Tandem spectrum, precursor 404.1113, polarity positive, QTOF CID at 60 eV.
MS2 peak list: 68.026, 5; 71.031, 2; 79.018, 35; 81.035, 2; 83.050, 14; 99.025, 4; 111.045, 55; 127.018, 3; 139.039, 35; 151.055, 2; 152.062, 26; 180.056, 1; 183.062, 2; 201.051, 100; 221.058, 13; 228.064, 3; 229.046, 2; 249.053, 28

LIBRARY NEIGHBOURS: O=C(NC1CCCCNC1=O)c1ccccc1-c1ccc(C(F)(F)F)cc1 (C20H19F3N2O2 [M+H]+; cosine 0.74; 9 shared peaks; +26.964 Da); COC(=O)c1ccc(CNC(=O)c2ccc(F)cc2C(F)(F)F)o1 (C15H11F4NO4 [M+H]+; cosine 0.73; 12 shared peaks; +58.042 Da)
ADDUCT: [M+H]+
NEUTRAL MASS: 403.1031
FORMULA: C21H16F3NO4
SMILES: COC(=O)c1ccc(CNC(=O)c2ccccc2-c2ccc(C(F)(F)F)cc2)o1
